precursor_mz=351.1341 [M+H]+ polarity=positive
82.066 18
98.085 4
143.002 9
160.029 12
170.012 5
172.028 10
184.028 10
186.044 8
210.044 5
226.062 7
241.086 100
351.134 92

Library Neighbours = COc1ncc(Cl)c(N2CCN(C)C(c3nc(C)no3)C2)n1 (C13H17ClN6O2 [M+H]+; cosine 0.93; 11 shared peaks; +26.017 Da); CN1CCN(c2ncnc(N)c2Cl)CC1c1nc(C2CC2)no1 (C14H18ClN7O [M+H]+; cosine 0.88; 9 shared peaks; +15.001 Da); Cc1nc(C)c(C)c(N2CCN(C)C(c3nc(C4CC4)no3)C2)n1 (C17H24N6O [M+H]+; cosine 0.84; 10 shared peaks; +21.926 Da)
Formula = C15H19ClN6O2
Smiles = C1CC1c1noc(C2CN(c3nc(OC)ncc3Cl)CCN2C)n1
Name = 5-chloro-4-[3-(3-cyclopropyl-1,2,4-oxadiazol-5-yl)-4-methylpiperazin-1-yl]-2-methoxypyrimidine
Instrument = Bruker timsTOF Pro 2
Collision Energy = 20/40/60 eV combined
Ccs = 173.4
